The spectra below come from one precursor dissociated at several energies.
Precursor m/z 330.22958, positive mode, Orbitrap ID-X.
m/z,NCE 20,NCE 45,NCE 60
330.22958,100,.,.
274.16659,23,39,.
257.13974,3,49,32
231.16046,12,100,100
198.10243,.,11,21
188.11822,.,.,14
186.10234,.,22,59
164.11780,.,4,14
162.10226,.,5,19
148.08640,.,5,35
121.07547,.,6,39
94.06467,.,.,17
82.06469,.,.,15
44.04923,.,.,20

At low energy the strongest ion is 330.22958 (C18H28N5O+), but at high energy 231.16046 (C13H19N4+) outgrows it.
What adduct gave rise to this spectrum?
[M+H]+
Anyone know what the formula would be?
C18H27N5O
Molecular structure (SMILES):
c1(C2CC2)ccc(N2CC3CN(C(=O)NC(C)(C)C)CC3C2)nn1
